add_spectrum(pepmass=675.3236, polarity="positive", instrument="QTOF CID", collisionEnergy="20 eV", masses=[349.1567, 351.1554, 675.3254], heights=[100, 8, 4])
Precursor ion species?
[2M+Na]+
Formula:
C16H26N2O3S
